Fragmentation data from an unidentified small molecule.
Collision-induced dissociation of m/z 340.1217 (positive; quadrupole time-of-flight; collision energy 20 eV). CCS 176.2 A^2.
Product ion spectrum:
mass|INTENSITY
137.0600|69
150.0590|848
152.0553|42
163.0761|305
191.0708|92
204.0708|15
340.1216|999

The [M+H]+ assignment implies a neutral mass of 340.1217 - 1.0073 = 339.1144 Da.
Accurate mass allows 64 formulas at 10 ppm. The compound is C16H21NO5S (+1.1 ppm, 7 rings plus double bonds).
Fragment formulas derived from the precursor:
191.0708 C11H11O3+, loss of C5H11NO2S
163.0761 C10H11O2+, loss of C6H11NO3S
150.0590 C5H12NO2S+, loss of C11H10O3
137.0600 C8H9O2+, loss of C8H13NO3S
Formula C16H21NO5S - structure COc1ccc2c(c1)OCC(C(=O)N1CCC(S(C)(=O)=O)C1)C2.
